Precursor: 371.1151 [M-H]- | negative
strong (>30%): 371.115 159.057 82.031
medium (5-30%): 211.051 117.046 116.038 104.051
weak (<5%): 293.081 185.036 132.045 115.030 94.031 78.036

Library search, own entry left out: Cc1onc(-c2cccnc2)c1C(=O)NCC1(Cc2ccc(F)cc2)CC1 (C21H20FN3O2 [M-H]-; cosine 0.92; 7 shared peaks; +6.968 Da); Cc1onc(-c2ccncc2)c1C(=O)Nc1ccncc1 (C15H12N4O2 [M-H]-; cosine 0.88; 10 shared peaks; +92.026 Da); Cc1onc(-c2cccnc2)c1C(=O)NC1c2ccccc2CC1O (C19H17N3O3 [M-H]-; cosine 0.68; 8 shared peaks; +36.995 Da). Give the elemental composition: C21H16N4O3. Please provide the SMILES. Cc1onc(-c2ccncc2)c1C(=O)Nc1ccc(Oc2ccncc2)cc1. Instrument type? Bruker timsTOF Pro 2. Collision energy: 20/40/60 eV combined. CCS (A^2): 195.6.
